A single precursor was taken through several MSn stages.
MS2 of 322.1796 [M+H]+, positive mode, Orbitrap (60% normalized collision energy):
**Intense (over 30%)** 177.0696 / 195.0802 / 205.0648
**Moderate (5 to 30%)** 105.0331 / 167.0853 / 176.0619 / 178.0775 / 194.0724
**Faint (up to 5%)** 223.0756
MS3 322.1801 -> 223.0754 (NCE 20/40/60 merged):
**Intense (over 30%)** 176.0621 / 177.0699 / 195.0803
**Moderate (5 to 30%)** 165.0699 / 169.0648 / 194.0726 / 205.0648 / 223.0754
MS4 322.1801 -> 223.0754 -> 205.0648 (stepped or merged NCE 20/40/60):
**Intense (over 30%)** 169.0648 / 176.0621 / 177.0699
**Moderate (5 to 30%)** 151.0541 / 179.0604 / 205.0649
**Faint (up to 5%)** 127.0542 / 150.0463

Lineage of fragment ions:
C21H24NO2+ -(C6H13N)-> C15H11O2+ -(H2O)-> C15H9O+
Question: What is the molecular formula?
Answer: C21H23NO2
Question: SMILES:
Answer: O=C1c2ccccc2C(O)(Cc2ccccc2)N1C1CCCCC1
